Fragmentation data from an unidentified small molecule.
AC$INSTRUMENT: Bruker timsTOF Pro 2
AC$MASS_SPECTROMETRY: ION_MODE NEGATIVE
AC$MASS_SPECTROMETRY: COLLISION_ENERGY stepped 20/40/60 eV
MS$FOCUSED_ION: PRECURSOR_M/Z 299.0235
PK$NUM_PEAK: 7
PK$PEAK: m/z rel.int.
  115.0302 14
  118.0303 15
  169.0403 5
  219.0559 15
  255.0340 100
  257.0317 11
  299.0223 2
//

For [M-H]- the neutral molecule weighs 299.0235 + 1.0073 = 300.0308.
formula_candidates=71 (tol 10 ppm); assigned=C15H9ClN2O3; error=+2.0 ppm; rdbe=12
Fragment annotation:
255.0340 C14H8ClN2O-, loss of carbon dioxide (CO2)
219.0559 C14H7N2O-, loss of CHClO2
115.0302 C7H3N2-, loss of C8H5ClO3
Give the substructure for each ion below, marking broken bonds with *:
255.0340 *c1ccccc1-c1nc(-c2ccc(Cl)cc2)no1
219.0559 *c1ccc(-c2noc(-c3ccccc3*)n2)cc1
Compound: O=C(O)c1ccccc1-c1nc(-c2ccc(Cl)cc2)no1; Formula: C15H9ClN2O3
